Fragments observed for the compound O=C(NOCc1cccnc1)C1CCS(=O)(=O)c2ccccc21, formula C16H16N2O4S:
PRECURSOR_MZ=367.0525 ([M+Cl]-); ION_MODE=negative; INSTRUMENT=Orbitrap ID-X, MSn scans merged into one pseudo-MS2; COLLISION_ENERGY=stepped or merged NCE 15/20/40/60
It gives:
m/e, I(rel)
331.075, 100
181.033, 22
141.001, 27
41.998, 16
